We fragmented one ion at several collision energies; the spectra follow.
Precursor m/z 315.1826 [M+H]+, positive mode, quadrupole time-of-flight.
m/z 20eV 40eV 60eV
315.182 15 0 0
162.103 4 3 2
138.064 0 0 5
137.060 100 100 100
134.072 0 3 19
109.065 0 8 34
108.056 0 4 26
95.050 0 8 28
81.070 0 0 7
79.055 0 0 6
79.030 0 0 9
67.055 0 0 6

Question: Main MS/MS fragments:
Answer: 137.060 C8H9O2+, 134.072 C7H8N3+, 109.065 C7H9O+, 108.056 C5H6N3+, 95.050 C6H7O+
Question: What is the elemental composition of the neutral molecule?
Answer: C17H22N4O2
Question: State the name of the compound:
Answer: 2,4,5-trimethyl-N-[1-(pyrimidin-2-yl)piperidin-4-yl]furan-3-carboxamide
Question: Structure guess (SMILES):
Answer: Cc1oc(C)c(C(=O)NC2CCN(c3ncccn3)CC2)c1C
